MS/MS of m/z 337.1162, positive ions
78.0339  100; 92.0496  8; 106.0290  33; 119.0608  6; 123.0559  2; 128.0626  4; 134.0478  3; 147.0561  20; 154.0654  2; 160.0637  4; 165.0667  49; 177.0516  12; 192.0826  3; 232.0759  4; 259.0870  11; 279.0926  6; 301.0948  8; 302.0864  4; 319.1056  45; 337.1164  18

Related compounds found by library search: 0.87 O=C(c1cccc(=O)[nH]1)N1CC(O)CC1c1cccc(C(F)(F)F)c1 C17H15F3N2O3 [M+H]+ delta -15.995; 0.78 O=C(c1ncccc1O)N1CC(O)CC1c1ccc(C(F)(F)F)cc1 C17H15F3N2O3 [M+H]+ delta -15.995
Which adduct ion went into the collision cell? [M+H]+
Give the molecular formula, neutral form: C17H15F3N2O2
Determine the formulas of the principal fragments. 319.1056 C17H14F3N2O+; 301.0948 C17H12F3N2+; 279.0926 C17H12FN2O+; 177.0516 C11H7F2+; 165.0667 C8H9N2O2+; 119.0608 C7H7N2+; 106.0290 C6H4NO+; 78.0339 C5H4N+
Elucidated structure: O=C(c1ccccn1)N1CC(O)CC1c1ccccc1C(F)(F)F
Instrument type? Bruker timsTOF Pro 2
Collision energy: 20/40/60 eV combined
Collision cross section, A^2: 167.1
